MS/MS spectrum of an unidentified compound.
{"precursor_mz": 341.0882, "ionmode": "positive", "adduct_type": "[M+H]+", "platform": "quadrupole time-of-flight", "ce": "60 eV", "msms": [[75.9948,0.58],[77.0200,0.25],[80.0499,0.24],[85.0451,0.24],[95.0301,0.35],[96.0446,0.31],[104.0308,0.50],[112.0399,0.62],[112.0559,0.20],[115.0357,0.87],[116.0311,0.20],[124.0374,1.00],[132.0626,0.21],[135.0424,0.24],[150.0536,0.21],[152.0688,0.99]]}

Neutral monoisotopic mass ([M+H]+): 341.0882 - 1.0073 = 340.0809 Da
Mass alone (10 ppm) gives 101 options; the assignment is C13H16ClF3N2O3, error +2.3 ppm, RDBE 5.
Fragment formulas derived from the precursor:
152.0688 C6H9F3N+, loss of C7H8ClNO3
124.0374 C4H5F3N+, loss of C9H12ClNO3
115.0357 C6H5F2+, loss of C7H12ClFN2O3
96.0446 C5H6NO+, loss of C8H11ClF3NO2
95.0301 C3H5F2O+, loss of C10H12ClFN2O2
77.0200 C3H3F2+, loss of C10H14ClFN2O3
75.9948 C2H3ClN+, loss of C11H14F3NO3
Parts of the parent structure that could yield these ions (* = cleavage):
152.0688 *N1CCCC(*)(C(F)(F)F)C1
96.0446 *Cc1c(C)noc1*
Formula C13H16ClF3N2O3 - structure Cc1noc(Cl)c1CCC(=O)N1CCCC(O)(C(F)(F)F)C1.
